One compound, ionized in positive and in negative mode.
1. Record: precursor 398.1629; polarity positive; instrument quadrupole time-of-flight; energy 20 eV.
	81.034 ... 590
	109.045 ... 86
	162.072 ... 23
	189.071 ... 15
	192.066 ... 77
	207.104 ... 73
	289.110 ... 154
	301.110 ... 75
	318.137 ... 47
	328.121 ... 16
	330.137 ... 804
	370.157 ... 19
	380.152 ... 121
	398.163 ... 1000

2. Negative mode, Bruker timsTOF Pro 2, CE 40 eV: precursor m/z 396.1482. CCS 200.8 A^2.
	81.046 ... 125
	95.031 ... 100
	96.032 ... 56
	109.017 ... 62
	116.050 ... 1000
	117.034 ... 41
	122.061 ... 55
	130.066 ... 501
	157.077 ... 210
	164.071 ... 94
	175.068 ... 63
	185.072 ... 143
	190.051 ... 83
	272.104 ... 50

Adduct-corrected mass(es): 397.1556 from 398.1629 as [M+H]+; 397.1555 from 396.1482 as [M-H]-.
{"formula": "C20H20FN5O3", "fragments": "from the [M-H]- precursor, 164.071 C9H10NO2-, 157.077 C10H9N2-, 116.050 C8H6N-, 95.031 C6H4F-, 81.046 C4H5N2-", "smiles": "Cc1c(NC(=O)C2CC(=O)N(Cc3ccco3)C2)nnn1Cc1ccccc1F"}
